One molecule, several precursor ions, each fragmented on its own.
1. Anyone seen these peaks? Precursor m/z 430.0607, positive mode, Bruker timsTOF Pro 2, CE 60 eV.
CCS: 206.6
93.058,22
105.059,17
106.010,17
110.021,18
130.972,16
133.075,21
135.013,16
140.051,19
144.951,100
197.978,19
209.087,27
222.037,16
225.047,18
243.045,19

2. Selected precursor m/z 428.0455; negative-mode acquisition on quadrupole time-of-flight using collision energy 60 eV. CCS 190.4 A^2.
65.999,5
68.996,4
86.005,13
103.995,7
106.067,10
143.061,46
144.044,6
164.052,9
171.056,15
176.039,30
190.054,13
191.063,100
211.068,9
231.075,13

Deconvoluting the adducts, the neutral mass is 429.0534 from 430.0607 as [M+H]+, 429.0528 from 428.0455 as [M-H]-.
FORMULA: C18H15ClF3N3O2S
FRAGMENTS: from the [M-H]- precursor, 231.075 C10H10F3N2O-; 211.068 C10H9F2N2O-; 143.061 C9H7N2-; 106.067 C7H8N-; 86.005 C3HFNO-
SMILES: Cc1ccc(C(=O)NCC(F)(F)F)cc1NCc1cnoc1-c1ccc(Cl)s1
